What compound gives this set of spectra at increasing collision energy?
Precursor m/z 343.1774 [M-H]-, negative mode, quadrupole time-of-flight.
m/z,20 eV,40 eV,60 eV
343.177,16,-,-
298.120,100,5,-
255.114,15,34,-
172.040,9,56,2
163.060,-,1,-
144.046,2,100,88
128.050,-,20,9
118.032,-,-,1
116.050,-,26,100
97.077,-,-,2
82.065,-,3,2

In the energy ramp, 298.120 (C16H16N3O3-) starts as the base peak and 116.050 (C8H6N-) ends as it.
{"fragments": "298.120 C16H16N3O3-, 255.114 C15H15N2O2-, 172.040 C10H6NO2-, 144.046 C9H6NO-, 128.050 C9H6N-, 116.050 C8H6N-", "formula": "C18H24N4O3", "smiles": "CN(C)C(=O)NC1CCCN(C(=O)CC2C(=O)Nc3ccccc32)C1", "name": "3,3-dimethyl-1-{1-[2-(2-oxo-2,3-dihydro-1H-indol-3-yl)acetyl]piperidin-3-yl}urea"}
